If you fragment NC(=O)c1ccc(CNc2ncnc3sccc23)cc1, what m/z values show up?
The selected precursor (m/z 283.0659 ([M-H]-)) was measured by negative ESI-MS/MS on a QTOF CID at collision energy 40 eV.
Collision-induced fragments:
mz 81.9761 abund 13
mz 89.0152 abund 37
mz 107.9915 abund 53
mz 120.0456 abund 65 (C7H6NO-)
mz 121.9950 abund 100
mz 135.0025 abund 94 (C6H3N2S-)
mz 147.0575 abund 4 (C8H7N2O-)
mz 147.9977 abund 100 (C6H2N3S-)
mz 150.0122 abund 10 (C6H4N3S-)
mz 159.0554 abund 3
mz 254.0361 abund 3
mz 283.0661 abund 17 (C14H11N4OS-)
Ion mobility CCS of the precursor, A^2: 168.3
